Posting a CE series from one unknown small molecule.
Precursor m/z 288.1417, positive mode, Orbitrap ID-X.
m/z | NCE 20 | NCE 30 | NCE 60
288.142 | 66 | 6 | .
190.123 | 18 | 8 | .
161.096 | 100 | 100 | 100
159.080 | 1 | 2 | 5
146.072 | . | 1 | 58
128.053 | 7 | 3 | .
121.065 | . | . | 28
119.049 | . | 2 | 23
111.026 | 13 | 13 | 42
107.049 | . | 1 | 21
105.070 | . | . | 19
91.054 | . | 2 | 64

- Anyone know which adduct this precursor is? [M+H]+
- Annotate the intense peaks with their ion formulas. 190.123 C12H16NO+; 161.096 C11H13O+; 146.072 C10H10O+; 121.065 C8H9O+; 119.049 C8H7O+; 111.026 C6H7S+; 107.049 C7H7O+; 105.070 C8H9+
- Neutral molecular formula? C17H21NOS
- Please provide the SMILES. COc1cccc2c1CCC(NCCc1cccs1)C2
